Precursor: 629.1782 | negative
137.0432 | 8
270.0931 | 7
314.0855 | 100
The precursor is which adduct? [2M-H]-. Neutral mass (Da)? 315.0929. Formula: C17H17NO3S. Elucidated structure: c1(C(=O)O)cccc(CNC(=O)C2CC2c2sccc2C)c1. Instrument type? Bruker timsTOF Pro 2. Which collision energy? stepped 20/40/60 eV. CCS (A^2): 257.4.
